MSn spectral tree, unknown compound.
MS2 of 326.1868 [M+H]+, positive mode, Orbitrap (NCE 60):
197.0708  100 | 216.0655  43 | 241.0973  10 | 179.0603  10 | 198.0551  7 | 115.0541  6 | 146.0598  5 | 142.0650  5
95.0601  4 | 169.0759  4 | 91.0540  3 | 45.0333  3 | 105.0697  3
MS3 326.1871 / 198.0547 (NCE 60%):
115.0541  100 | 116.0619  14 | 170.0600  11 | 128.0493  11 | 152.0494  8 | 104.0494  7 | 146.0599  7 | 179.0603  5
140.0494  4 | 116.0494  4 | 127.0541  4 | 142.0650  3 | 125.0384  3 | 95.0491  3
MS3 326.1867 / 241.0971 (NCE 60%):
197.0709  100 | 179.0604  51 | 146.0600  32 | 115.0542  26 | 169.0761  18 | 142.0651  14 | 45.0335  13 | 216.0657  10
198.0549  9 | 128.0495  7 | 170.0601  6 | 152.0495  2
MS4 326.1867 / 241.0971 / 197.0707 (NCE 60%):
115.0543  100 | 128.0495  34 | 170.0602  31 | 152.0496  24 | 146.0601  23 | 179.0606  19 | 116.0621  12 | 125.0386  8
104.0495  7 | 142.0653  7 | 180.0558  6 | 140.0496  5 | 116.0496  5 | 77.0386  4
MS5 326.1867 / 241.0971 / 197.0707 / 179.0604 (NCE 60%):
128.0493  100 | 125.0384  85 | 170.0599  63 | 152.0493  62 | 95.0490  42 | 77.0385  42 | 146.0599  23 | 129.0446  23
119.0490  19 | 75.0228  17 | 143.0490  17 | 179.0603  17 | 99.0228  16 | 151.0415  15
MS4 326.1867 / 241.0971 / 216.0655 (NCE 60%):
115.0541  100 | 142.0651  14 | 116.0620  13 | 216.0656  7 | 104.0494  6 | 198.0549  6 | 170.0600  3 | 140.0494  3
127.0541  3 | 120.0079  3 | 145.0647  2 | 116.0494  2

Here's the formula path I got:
C19H24N3O2+, minus C7H16N2 gives C12H8NO2+
C19H24N3O2+, minus C5H11N gives C14H13N2O2+, minus C2H4O gives C12H9N2O+, minus H2O gives C12H7N2+
1. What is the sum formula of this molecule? C19H23N3O2
2. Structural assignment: CCN(CCNC(=O)c1ccc(-c2ccccc2)[nH]c1=O)C1CC1
